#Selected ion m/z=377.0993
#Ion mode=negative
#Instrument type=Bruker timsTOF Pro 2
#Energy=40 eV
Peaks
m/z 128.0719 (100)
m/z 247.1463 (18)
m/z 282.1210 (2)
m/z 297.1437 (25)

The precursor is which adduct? [M-H]-. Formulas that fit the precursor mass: C14H26F3O2PS2 (+0.5 ppm), C15H20F2N2O5S (+1.3 ppm), C9H24FN6O3PS2 (-1.9 ppm), C14H28Cl2O5S (+8.3 ppm); 152 CHNOPSFCl formulas within 10 ppm. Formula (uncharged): C15H20F2N2O5S. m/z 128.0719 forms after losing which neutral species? C9H9F2NO3S. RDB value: 6. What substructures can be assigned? carboxylic acid, sulfonamide, benzene ring, piperidine. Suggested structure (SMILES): CC(NS(=O)(=O)N1CCC(C(=O)O)CC1)c1cccc(OC(F)F)c1. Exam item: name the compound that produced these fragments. 1-({1-[3-(difluoromethoxy)phenyl]ethyl}sulfamoyl)piperidine-4-carboxylic acid.
